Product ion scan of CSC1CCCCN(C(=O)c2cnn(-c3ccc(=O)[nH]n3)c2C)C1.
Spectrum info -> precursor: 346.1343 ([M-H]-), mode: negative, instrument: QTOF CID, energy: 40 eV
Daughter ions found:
110.036 5
145.038 7
145.042 23 C8H5N2O-
147.044 7
202.099 5 C11H12N3O-
204.116 14
230.060 4
230.131 5
244.083 6 C11H10N5O2-
298.125 12
346.134 100 C16H20N5O2S-
Ion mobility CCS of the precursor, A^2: 266.4
